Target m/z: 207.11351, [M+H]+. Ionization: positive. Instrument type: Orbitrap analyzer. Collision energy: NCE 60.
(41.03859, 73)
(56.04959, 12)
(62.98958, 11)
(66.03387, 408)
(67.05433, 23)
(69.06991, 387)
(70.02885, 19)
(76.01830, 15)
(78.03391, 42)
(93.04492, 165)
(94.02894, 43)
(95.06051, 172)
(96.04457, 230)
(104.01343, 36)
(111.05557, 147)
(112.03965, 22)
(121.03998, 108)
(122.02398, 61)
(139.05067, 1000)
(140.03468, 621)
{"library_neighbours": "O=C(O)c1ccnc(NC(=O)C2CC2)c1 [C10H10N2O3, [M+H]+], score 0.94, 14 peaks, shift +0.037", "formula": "C11H14N2O2", "groups": "carboxylic acid, pyridine", "smiles": "O=C(O)c1ccnc(NC2CCCC2)c1", "name": "2-(CYCLOPENTYLAMINO)ISONICOTINIC ACID"}
